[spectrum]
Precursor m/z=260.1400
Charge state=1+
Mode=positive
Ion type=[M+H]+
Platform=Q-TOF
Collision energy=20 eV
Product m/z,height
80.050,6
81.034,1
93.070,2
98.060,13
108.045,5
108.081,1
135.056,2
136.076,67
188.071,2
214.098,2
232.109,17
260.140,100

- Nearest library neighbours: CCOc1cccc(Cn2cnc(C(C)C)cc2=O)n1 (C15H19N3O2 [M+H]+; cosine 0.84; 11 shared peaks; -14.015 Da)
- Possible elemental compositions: C11H18FN3O3 (-1.9 ppm), C14H17N3O2 (+2.5 ppm), C13H22ClNO2 (-4.6 ppm); 12 CHNOPSFCl formulas within 10 ppm
- What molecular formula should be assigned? C14H17N3O2
- Neutral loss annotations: C2H4 (ethylene) to 232.109
- Suggested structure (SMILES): CCOc1cccc(Cn2cnc(CC)cc2=O)n1
